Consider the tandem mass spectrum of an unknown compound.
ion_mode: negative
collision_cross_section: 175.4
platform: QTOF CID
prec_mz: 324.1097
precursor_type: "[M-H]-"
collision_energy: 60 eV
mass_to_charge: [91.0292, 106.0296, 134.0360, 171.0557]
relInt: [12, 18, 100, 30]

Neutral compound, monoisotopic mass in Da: 325.1175. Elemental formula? C16H15N5O3. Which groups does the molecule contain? amide; benzene ring; pyridine. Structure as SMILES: NC(=O)c1ccccc1NC(=O)CCn1nc2ccccn2c1=O.
